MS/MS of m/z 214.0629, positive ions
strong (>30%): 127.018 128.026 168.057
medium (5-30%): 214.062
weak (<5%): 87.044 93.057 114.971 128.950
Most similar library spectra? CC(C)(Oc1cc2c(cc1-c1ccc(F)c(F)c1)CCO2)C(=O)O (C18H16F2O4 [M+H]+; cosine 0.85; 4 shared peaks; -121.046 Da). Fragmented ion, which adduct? [M+H]+. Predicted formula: C10H12ClNO2. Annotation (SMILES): CC(C)(Nc1ccc(Cl)cc1)C(=O)O. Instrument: Orbitrap ID-X. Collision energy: NCE 20%.
